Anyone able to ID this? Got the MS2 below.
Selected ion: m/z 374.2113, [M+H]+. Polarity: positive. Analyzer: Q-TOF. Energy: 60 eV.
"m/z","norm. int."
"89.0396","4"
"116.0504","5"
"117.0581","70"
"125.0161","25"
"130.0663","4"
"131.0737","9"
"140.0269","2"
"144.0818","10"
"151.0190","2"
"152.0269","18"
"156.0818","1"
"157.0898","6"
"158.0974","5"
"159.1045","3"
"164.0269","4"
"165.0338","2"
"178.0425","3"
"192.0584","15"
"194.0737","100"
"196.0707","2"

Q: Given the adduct [M+H]+, what is the neutral mass? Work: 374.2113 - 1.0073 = 373.2040 Da.
Exam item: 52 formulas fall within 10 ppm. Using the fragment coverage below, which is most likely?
C25H27NO2 -0.4 ppm, 91%
C15H25F2N7O2 +0.7 ppm, 91%
C16H29FN5O2P -0.7 ppm, 98%
C20H28ClN5 +1.9 ppm, 99%
C18H24FN7O +3.7 ppm, 100%
Tied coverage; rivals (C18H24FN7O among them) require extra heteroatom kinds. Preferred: C20H28ClN5, +1.9 ppm, RDBE 9.
The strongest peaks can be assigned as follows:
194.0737 C11H13ClN+, loss of C9H16N4
192.0584 C11H11ClN+, loss of C9H18N4
157.0898 C11H11N+, loss of C9H18ClN4
152.0269 C8H7ClN+, loss of C12H22N4
144.0818 C10H10N+, loss of C10H19ClN4
131.0737 C9H9N+, loss of C11H20ClN4
125.0161 C7H6Cl+, loss of C13H23N5; chlorobenzyl
117.0581 C8H7N+, loss of C12H22ClN4
116.0504 C8H6N+, loss of C12H23ClN4
Possible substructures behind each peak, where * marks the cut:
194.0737 *Cc1c(Cl)cccc1N1CCCC1
192.0584 *Cc1c(Cl)cccc1N1CCCC1
157.0898 *Cc1c(*)cccc1N1CCCC1
144.0818 *c1cccc(N2CCCC2)c1*
Best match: c1ccc(Cl)c(CNC2CCc3nc(C(C)C)nn3C2)c1N1CCCC1 [C20H28ClN5]
